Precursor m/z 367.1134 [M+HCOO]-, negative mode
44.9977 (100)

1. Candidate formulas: C14H13F3N6 (-0.6 ppm), C14H21F2O4P (+2.0 ppm), C13H23ClF4S (+2.1 ppm); 29 CHNOPSFCl formulas within 5 ppm
2. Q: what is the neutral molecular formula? C14H13F3N6
3. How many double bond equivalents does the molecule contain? 10
4. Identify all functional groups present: pyridine, trifluoromethyl
5. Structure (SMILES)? CN(CCc1ccncc1)c1ccc2nnc(C(F)(F)F)n2n1
6. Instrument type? Orbitrap ID-X
7. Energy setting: 60% (normalized)
